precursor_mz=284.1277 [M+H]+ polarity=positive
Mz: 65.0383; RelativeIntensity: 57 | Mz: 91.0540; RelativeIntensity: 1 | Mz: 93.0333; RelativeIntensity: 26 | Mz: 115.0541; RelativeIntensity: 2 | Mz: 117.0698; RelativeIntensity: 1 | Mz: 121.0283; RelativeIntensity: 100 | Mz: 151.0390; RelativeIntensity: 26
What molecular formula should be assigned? C17H17NO3. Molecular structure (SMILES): O=C(NC1(c2ccccc2)CC1)c1occ2c1CCOC2. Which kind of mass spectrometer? Orbitrap ID-X. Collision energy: 60% (normalized).
